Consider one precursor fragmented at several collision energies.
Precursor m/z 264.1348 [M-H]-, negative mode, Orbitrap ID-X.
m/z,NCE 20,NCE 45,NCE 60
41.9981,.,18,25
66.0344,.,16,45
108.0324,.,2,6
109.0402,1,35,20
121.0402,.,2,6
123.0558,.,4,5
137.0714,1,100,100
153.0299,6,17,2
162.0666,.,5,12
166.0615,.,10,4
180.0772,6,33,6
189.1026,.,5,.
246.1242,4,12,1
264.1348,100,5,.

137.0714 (C7H9N2O-) becomes the base peak at high energy, while 264.1348 (C13H18N3O3-) holds that role at low energy.
Question: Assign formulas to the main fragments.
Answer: 246.1242 C13H16N3O2-; 180.0772 C8H10N3O2-; 162.0666 C8H8N3O-; 137.0714 C7H9N2O-; 109.0402 C5H5N2O-; 66.0344 C4H4N-; 41.9981 CNO-
Question: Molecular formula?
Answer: C13H19N3O3
Question: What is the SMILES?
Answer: CN(CC1(O)CCCC1)C(=O)c1cc(C(N)=O)c[nH]1
Question: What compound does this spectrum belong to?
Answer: N2-[(1-hydroxycyclopentyl)methyl]-N2-methyl-1H-pyrrole-2,4-dicarboxamide
